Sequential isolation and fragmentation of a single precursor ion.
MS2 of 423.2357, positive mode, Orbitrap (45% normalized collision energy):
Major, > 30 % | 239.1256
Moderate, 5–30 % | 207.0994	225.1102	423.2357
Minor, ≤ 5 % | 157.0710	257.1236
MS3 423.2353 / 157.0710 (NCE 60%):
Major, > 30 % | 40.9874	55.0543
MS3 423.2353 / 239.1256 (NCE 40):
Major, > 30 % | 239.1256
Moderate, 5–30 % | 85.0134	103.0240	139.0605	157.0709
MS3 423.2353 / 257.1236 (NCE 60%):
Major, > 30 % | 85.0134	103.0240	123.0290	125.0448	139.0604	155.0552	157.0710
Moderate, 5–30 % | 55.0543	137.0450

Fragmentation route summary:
C21H36NaO7+, minus C10H16O3 gives C11H20NaO4+
Q: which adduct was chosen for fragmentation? [M+Na]+. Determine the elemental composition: C21H36O7. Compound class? Carboxylic acids and derivatives / Dicarboxylic acids and derivatives. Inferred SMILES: CCC(O)CC1CCC(C(C)C(=O)OC(C)CC2CCC(C(C)C(=O)O)O2)O1. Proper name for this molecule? Bonactin.
